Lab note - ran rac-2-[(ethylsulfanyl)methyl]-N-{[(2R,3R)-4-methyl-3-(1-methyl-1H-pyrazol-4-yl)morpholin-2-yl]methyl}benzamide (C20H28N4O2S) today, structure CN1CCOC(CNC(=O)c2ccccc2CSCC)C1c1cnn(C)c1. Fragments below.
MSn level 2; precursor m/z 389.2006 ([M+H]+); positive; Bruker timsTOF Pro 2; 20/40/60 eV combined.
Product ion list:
[
95.0608, int 189 "C5H7N2+"
109.0763, int 227 "C6H9N2+"
112.0761, int 408 "C6H10NO+"
151.0217, int 1000 "C8H7OS+"
179.0532, int 905 "C10H11OS+"
182.1296, int 187 "C9H16N3O+"
194.1293, int 452 "C10H16N3O+"
389.2012, int 673 "C20H29N4O2S+"
]
